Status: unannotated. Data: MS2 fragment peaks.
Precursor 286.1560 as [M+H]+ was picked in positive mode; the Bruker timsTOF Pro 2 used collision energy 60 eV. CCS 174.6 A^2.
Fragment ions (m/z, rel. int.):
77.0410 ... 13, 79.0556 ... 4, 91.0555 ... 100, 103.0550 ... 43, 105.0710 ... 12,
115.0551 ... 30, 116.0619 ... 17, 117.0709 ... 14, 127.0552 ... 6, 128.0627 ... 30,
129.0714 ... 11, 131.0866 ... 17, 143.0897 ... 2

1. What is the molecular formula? C16H19N3O2
2. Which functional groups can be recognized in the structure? amide, benzene ring, pyrazole
3. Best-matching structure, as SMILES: Cn1cc(NC(=O)C2(c3ccccc3)CCOCC2)cn1
